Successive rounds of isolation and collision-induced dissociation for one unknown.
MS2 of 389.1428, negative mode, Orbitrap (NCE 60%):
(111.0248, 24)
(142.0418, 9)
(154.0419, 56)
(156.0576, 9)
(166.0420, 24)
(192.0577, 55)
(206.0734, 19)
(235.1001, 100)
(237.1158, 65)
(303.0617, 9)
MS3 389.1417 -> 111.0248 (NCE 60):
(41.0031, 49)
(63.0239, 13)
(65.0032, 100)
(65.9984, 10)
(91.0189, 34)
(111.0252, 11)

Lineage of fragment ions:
C19H19F2N4O3- -(C13H15FN4O2)-> C6H4FO-
1. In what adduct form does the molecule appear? [M-H]-
2. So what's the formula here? C19H20F2N4O3
3. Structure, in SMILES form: Cc1nc(N2CC3CN(C(=O)COc4ccccc4F)CC3C2)[nH]c(=O)c1F
